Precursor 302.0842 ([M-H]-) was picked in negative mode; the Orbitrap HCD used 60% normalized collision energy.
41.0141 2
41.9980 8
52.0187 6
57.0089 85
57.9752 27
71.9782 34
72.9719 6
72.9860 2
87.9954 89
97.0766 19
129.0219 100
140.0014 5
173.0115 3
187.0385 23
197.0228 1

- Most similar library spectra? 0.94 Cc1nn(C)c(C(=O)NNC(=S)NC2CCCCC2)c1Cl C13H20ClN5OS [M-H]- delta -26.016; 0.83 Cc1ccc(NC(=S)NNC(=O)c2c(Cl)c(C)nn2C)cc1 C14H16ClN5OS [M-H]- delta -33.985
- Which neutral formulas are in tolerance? C13H15F2NO5 (-1.2 ppm), C11H18ClN5OS (-1.9 ppm), C7H16F2N5O4P (+2.2 ppm); 24 CHNOPSFCl formulas within 5 ppm
- Anyone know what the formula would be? C11H18ClN5OS
- Can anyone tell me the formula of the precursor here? C11H17ClN5OS-
- Which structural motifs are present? amide, pyrazole, aryl chloride
- Putative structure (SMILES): CCCCNC(=S)NNC(=O)c1c(Cl)c(C)nn1C
- What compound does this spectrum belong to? N-butyl-2-[(4-chloro-1,3-dimethyl-1H-pyrazol-5-yl)carbonyl]hydrazinecarbothioamide
